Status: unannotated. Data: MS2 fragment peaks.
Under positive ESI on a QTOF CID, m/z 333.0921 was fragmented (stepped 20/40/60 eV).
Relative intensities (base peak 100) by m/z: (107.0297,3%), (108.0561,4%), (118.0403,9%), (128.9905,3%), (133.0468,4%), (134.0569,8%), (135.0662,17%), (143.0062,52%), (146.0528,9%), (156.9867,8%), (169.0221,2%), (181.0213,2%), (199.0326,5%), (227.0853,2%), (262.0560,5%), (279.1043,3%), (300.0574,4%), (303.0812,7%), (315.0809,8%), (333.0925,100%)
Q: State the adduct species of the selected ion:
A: [M+H]+
Q: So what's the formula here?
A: C16H14ClFN4O
Q: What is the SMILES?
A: Fc1cc(C2OCCC2Nc2ncnc3[nH]ccc23)ccc1Cl
Q: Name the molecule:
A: N-[2-(4-chloro-3-fluorophenyl)oxolan-3-yl]-7H-pyrrolo[2,3-d]pyrimidin-4-amine
